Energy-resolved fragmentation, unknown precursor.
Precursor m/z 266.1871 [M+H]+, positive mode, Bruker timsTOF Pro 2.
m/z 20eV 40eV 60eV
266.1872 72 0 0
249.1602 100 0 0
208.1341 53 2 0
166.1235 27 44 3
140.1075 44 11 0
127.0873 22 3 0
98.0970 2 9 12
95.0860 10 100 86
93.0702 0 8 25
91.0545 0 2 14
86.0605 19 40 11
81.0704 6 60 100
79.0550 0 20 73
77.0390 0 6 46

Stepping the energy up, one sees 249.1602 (C14H21N2O2+) lose its lead to 81.0704 (C6H9+).
- Major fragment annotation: 249.1602 C14H21N2O2+, 208.1341 C12H18NO2+, 140.1075 C8H14NO+, 127.0873 C6H11N2O+, 98.0970 C6H12N+, 95.0860 C7H11+, 93.0702 C7H9+, 91.0545 C7H7+
- Formula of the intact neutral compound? C14H23N3O2
- Predicted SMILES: C1CCCC(N)C1CC(=O)N(C)c1c(C)noc1C
